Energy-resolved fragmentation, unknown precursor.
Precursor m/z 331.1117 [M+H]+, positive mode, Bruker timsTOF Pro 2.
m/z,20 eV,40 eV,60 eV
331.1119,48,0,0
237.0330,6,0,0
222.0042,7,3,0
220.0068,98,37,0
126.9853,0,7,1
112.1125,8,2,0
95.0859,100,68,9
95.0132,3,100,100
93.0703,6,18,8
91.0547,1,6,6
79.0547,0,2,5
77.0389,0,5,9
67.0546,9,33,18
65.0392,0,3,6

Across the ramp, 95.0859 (C7H11+) is the base peak at the low end and 95.0132 (C5H3O2+) at the high end.
Fragments	220.0068 C10H6NO3S+; 95.0859 C7H11+; 95.0132 C5H3O2+; 93.0703 C7H9+; 67.0546 C5H7+
Formula	C17H18N2O3S
Smiles	O=C(Nc1ccc(C(=O)NC(C2CC2)C2CC2)s1)c1ccco1
